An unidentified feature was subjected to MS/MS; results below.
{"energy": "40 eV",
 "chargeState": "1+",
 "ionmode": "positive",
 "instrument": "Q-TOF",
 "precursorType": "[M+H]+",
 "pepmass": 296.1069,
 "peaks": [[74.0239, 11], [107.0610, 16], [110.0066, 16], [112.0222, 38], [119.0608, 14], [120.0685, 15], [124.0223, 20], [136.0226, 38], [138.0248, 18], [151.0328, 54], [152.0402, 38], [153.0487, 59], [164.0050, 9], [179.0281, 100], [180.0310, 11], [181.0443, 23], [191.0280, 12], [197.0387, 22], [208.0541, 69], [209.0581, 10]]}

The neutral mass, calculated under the [M+H]+ assumption, is 296.1069 - 1.0073 = 295.0996 Da.
With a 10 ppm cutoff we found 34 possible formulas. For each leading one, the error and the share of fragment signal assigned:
C13H17N3O3S +1.9 ppm, 96%
C8H12F3N7O2 -2.8 ppm, 72%
C11H19FNO5P +3.8 ppm, 74%
C10H15F2N3O5 +5.6 ppm, 73%
C11H14FN7S -6.5 ppm, 85%
m/z 181.0443 cannot arise from C11H14FN7S, but from C13H17N3O3S it is readily C8H9N2OS+.
Note: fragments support C13H17N3O3S best. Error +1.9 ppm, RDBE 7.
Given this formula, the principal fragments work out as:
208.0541 C9H10N3OS+, loss of C4H8O2
181.0443 C8H9N2OS+, loss of C5H9NO2
179.0281 C8H7N2OS+, loss of C5H11NO2
153.0487 C7H9N2S+, loss of C6H9NO3
152.0402 C7H8N2S+, loss of C6H10NO3
151.0328 C7H7N2S+, loss of C6H11NO3
136.0226 C7H6NS+, loss of C6H12N2O3
The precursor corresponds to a C13H17N3O3S species with structure Cc1nn(C)c2sc(C(=O)N(CC(=O)O)C(C)C)cc12.
